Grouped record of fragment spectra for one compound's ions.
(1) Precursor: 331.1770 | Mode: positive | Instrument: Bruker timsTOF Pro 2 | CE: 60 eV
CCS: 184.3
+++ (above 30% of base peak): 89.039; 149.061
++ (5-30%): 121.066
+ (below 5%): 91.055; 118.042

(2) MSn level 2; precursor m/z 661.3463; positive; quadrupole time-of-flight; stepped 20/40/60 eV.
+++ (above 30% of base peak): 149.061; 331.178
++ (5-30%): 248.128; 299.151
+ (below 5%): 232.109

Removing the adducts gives 330.1697 from 331.1770 as [M+H]+, 330.1695 from 661.3463 as [2M+H]+.
Determine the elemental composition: C17H22N4O3. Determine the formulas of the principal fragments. from the [2M+H]+ precursor, 331.178 C17H23N4O3+, 299.151 C16H19N4O2+, 248.128 C14H18NO3+, 149.061 C9H9O2+. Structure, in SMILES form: COCc1ccc(C(=O)N2CC(OC)CC2c2nncn2C)cc1.
